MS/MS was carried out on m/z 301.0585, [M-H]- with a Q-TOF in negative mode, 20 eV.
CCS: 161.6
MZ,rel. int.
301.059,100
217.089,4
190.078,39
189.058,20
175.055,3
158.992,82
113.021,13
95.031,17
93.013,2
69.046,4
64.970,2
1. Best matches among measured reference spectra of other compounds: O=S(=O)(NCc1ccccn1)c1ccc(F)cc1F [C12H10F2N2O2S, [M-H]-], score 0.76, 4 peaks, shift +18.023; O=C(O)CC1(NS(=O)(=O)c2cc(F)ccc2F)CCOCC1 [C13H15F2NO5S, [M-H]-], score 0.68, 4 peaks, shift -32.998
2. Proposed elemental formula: C11H12F2N4O2S
3. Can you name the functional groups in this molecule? sulfonamide, benzene ring, aryl fluoride
4. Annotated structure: CCn1cnnc1CNS(=O)(=O)c1c(F)cccc1F
